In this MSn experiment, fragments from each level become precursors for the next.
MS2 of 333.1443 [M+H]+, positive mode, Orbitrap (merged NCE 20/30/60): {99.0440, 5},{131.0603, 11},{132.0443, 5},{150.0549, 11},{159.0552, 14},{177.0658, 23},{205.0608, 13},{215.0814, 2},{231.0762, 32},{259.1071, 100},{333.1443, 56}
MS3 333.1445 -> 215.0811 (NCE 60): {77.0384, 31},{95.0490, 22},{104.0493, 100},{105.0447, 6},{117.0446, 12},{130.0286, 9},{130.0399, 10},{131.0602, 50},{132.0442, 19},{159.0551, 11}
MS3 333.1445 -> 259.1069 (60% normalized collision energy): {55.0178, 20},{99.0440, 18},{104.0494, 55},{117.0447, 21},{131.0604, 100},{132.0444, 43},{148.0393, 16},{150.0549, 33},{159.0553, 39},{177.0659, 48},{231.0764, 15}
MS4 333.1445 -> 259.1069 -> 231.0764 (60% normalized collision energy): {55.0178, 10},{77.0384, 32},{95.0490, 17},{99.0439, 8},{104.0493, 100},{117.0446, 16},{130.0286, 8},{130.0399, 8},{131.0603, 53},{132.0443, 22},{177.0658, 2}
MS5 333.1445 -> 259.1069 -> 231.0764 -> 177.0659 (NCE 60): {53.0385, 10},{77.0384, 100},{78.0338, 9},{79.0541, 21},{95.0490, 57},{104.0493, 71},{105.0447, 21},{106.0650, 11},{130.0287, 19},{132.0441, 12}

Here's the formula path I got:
C17H21N2O5+ -(C5H10O3)-> C12H11N2O2+
C17H21N2O5+ -(C3H6O2)-> C14H15N2O3+ -(C2H4)-> C12H11N2O3+ -(C3H2O)-> C9H9N2O2+
1. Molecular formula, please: C17H20N2O5
2. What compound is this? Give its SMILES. CCOC(=O)C(CC)c1cc2n(c(=O)c1C#N)CCC21OCCO1
